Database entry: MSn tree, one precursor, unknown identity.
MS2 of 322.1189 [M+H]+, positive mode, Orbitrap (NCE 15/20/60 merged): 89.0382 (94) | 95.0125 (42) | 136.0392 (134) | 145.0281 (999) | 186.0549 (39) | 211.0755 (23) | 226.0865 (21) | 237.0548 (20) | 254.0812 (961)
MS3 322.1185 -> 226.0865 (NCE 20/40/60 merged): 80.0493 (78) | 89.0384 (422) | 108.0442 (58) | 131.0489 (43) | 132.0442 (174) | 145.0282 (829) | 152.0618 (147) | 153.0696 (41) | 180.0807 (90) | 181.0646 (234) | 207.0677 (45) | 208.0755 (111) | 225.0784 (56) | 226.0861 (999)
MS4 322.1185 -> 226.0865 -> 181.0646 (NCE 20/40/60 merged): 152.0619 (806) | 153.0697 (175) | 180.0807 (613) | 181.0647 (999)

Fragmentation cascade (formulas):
C18H16N3O3+ -(C4H4N2O)-> C14H12NO2+ -(CH3NO)-> C13H9O+
FORMULA: C18H15N3O3
SMILES: O=C(NCC(c1ccco1)n1cccn1)c1cc2ccccc2o1
